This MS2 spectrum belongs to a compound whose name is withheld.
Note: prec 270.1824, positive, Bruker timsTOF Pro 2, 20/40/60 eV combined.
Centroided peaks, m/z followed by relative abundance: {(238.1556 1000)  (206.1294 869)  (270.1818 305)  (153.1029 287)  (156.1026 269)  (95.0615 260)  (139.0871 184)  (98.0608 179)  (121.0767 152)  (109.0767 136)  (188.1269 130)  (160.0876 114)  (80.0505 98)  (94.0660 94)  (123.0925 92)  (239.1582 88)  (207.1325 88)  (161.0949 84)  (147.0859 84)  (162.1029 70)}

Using [M+H]+, the arithmetic 270.1824 - 1.0073 gives 269.1751 Da for M.
Q: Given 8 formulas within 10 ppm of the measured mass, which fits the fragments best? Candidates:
C10H24FN3O4 +0.1 ppm, 32%
C13H23N3O3 +4.4 ppm, 64%
C11H20FN7 -4.8 ppm, 43%
C8H24ClN7O +7.6 ppm, 44%
C7H24N7O2P +8.2 ppm, 63%
Fragment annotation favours C13H23N3O3, with a +4.4 ppm error and RDBE of 4.
Top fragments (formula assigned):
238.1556 C12H20N3O2+, loss of methanol (CH4O)
206.1294 C11H16N3O+, loss of C2H8O2
156.1026 C8H14NO2+, loss of C5H10N2O
153.1029 C8H13N2O+, loss of C5H11NO2
95.0615 C5H7N2+, loss of C8H17NO3
Interpreted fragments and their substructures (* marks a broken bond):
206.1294 *C(*)CN1CCOC(C)(c2cnn(C)c2)C1
With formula C13H23N3O3, the structure that explains the spectrum is COC(CN1CCOC(C)(c2cnn(C)c2)C1)OC.
